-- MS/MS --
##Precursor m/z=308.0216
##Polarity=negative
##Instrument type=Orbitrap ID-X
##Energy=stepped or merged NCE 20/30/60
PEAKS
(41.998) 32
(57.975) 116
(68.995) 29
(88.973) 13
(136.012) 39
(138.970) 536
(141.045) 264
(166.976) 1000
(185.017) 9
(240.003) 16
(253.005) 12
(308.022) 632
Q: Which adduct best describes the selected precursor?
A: [M-H]-
Q: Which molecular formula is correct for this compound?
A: C12H6F3N5S
Q: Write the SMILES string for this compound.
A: FC(F)(F)c1nnc2sc(-c3c[nH]c4ccccc34)nn12
Q: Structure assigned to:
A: 3-[3-(trifluoromethyl)[1,2,4]triazolo[3,4-b][1,3,4]thiadiazol-6-yl]-1H-indole
